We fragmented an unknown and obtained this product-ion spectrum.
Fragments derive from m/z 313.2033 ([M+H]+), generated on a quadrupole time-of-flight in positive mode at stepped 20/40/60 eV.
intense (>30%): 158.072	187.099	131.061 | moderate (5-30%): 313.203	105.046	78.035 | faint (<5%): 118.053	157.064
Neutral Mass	312.1950
Precursor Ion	C18H25N4O+
Fragments	187.099 C10H11N4+; 158.072 C9H8N3+; 131.061 C8H7N2+
Formula	C18H24N4O
Rdbe	9
Groups	secondary amine; pyridine; pyrazole
Name	[(2-cyclopropyl-3-methyloxolan-3-yl)methyl]({[1-(pyridin-2-yl)-1H-pyrazol-5-yl]methyl})amine
Smiles	CC1(CNCc2ccnn2-c2ccccn2)CCOC1C1CC1
